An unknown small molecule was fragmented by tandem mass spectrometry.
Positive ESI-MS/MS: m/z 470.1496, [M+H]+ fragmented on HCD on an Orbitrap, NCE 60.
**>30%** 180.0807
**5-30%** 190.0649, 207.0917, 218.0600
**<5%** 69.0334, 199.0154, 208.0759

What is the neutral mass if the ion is [M+H]+? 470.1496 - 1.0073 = 469.1423 Da.
Within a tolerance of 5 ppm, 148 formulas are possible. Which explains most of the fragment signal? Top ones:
C22H20F5N3O3 -0.3 ppm, 100%
C30H19N3O3 -0.7 ppm, 98%
C22H23N5O5S +0.7 ppm, 100%
C11H27F3N9O2PS2 +0.9 ppm, 100%
The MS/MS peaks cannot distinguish C22H20F5N3O3 from C22H23N5O5S. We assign C22H20F5N3O3 (-0.3 ppm error, RDBE 12).
Explained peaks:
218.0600 C15H8NO+, loss of C7H13F5N2O2
207.0917 C14H11N2+, loss of C8H10F5NO3
190.0649 C6H9F5N+, loss of C16H12N2O3
180.0807 C13H10N+, loss of C9H11F5N2O3
Correct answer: FC(F)(CNC(=O)C(C)(C)C(=O)NC1C(=O)Nc2ccccc2-c2ccccc21)C(F)(F)F with formula C22H20F5N3O3
